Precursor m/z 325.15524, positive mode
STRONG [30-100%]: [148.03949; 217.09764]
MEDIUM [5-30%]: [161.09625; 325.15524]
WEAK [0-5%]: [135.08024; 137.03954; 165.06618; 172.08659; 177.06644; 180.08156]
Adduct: [M+H]+
Formula: C19H20N2O3
Fragments: 217.09764 C12H13N2O2+, 165.06618 C8H9N2O2+, 161.09625 C11H13O+, 148.03949 C8H6NO2+
Smiles: COc1ccccc1C1CCCN1C(=O)c1cccc(C(N)=O)c1
Instrument: Orbitrap ID-X
Collision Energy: 20% (normalized)
